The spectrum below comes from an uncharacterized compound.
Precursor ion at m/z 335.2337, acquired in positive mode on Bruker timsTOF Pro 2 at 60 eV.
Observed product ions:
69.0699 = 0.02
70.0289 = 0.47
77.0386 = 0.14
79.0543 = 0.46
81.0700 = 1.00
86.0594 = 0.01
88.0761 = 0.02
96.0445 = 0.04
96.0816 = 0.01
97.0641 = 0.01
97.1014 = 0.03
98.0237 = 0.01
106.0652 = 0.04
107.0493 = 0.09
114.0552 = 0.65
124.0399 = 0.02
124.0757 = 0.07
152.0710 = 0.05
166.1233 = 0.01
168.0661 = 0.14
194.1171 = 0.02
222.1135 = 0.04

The [M+H]+ assignment implies a neutral mass of 335.2337 - 1.0073 = 334.2264 Da.
Mass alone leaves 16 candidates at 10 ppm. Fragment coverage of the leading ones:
C16H31FN2O4 -1.1 ppm, 65%
C19H30N2O3 +2.3 ppm, 99%
C13H31N6O2P +5.4 ppm, 84%
C12H27FN8O2 +7.0 ppm, 83%
On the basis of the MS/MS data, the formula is C19H30N2O3 (+2.3 ppm; 6 rings and double bonds).
With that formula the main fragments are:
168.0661 C8H10NO3+, loss of C11H21N
114.0552 C5H8NO2+, loss of C14H23NO
107.0493 C7H7O+, loss of C12H24N2O2
81.0700 C6H9+, loss of C13H22N2O3
79.0543 C6H7+, loss of C13H24N2O3
77.0386 C6H5+, loss of C13H26N2O3
70.0289 C3H4NO+, loss of C16H27NO2
The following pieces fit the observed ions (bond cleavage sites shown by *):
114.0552 *C(=O)N1CCOCC1
81.0700 *C1CC=CCC1*
79.0543 *C1CC=CCC1*
77.0386 *C1CC=CCC1*
Verdict: O=C(NC1CCCCCC1)C1CC=CCC1C(=O)N1CCOCC1 (formula C19H30N2O3).
